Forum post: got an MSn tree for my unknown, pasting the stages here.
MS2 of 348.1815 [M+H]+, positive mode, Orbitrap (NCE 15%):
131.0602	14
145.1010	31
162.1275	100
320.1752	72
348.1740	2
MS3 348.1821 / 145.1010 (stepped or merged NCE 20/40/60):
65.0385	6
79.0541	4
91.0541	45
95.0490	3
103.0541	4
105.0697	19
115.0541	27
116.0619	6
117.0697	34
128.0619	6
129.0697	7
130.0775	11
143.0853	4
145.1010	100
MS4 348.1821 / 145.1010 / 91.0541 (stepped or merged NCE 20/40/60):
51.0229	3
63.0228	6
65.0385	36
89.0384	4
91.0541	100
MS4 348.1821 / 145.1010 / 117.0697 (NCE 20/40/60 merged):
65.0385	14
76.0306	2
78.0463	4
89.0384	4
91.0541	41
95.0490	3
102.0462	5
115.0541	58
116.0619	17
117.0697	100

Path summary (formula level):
C20H22N5O+, minus C9H9N5O gives C11H13+, minus C4H6 gives C7H7+
C20H22N5O+, minus C9H9N5O gives C11H13+, minus C2H4 gives C9H9+
Q: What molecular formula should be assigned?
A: C20H21N5O
Q: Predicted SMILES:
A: CCC1c2ccccc2CCN1C(=O)Cc1ccc(-n2cnnn2)cc1
